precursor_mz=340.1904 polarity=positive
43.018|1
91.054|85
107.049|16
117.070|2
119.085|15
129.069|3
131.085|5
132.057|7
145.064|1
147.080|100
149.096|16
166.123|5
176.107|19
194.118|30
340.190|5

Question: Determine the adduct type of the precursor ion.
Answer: [M+H]+
Question: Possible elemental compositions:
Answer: C21H25NO3 (-0.9 ppm), C12H27FN5O3P (-1.3 ppm), C14H31ClN3O2P (-3.3 ppm); 17 CHNOPSFCl formulas within 5 ppm
Question: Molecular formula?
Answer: C21H25NO3
Question: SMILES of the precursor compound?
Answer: CC(O)(CCc1ccccc1)C(=O)NC1CCCOc2ccccc21
Question: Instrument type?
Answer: Orbitrap ID-X
Question: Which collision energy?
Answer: merged NCE 15/20/30/60
